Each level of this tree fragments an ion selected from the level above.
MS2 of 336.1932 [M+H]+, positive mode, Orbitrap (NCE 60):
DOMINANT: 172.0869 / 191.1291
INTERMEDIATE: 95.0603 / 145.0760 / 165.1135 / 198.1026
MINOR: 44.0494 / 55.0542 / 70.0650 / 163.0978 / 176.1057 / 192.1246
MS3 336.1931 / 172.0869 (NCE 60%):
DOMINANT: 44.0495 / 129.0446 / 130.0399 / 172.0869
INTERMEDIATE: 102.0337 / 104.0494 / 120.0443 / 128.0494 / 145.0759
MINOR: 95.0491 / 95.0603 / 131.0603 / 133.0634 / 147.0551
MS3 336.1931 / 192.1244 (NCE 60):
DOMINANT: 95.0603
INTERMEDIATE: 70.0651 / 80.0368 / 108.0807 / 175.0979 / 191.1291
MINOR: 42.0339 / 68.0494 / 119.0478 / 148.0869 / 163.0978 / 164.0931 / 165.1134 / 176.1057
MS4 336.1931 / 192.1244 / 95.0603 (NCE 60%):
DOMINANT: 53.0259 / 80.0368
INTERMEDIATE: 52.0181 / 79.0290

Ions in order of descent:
C18H22N7+, minus C8H12N4 gives C10H10N3+
C18H22N7+, minus C9H8N2 gives C9H14N5+
Q: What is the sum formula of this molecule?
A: C18H21N7
Q: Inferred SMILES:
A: CN(C)c1cc(N2CCN(c3ncnc4ccccc34)CC2)ncn1
